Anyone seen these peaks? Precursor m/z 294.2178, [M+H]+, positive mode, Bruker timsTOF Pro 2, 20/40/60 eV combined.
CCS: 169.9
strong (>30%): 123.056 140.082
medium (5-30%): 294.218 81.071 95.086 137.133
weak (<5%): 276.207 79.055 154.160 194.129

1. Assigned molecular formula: C16H27N3O2
2. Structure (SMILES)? Cc1[nH]nc(C(=O)NC(C(C)C)C2(CO)CCCC2)c1C
